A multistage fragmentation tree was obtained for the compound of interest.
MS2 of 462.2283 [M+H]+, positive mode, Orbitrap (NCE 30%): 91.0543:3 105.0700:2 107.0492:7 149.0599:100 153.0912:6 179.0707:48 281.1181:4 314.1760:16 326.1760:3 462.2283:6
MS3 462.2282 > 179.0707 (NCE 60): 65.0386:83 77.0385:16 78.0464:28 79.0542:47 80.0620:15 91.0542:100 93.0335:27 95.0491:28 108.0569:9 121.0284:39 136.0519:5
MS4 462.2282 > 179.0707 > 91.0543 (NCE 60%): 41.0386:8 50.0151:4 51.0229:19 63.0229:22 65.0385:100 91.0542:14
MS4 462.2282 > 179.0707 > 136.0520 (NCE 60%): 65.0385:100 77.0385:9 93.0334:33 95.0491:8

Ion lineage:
C28H32NO5+ -(C18H21NO2)-> C10H11O3+ -(C3H4O3)-> C7H7+
C28H32NO5+ -(C18H21NO2)-> C10H11O3+ -(C2H3O)-> C8H8O2+
- Elemental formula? C28H31NO5
- 2D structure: COc1cc(C(=O)N(CCCc2ccccc2)Cc2ccc(CC(=O)O)cc2)cc(OC)c1C
